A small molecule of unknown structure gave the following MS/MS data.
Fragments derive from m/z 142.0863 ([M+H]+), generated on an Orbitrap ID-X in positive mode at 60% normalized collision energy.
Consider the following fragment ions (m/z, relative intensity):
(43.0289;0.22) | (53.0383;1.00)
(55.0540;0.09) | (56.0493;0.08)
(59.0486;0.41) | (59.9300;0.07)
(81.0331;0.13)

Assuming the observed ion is [M+H]+, M is 142.0863 - 1.0073 = 141.0790 Da.
Formula: C7H11NO2 | error +0.3 ppm | RDBE 3 | only hit within 5 ppm
Product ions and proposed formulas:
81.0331 C5H5O+, loss of C2H7NO
59.0486 C3H7O+, loss of C4H5NO
56.0493 C3H6N+, loss of C4H6O2
55.0540 C4H7+, loss of C3H5NO2
53.0383 C4H5+, loss of C3H7NO2
Fragment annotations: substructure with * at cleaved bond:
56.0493 *CCNC*
Compound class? Alkaloids and derivatives
Detected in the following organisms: Areca catechu
The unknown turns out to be Guvacoline; its formula is C7H11NO2 and its SMILES is COC(=O)C1=CCCNC1.
